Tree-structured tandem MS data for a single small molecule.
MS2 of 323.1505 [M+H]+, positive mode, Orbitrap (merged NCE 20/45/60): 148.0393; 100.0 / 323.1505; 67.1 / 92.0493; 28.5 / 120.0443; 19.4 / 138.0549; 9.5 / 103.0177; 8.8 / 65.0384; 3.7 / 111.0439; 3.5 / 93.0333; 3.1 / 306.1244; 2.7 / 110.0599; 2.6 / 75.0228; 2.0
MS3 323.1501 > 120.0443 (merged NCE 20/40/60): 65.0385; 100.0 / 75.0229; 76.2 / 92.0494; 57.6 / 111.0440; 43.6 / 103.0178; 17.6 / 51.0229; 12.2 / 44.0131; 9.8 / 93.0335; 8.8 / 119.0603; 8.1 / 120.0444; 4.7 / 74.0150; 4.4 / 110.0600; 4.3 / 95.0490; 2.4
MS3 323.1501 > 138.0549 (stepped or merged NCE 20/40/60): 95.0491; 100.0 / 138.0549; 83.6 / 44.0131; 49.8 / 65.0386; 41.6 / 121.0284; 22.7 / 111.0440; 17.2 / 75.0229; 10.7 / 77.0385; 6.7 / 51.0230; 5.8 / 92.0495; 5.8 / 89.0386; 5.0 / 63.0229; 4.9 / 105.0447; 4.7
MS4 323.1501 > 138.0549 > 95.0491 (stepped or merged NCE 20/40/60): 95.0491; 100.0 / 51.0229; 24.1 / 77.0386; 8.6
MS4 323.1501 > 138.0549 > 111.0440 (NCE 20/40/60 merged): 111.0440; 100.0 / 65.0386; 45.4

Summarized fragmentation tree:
C18H19N4O2+ -(C11H13N3O)-> C7H6NO+
Which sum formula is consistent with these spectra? C18H18N4O2. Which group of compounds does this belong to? Organoheterocyclic compounds / Benzimidazoles. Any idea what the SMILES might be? c1cc(C(N)=O)cc(C(=O)Nc2nc3ccccc3n2CCC)c1. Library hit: Takinib.
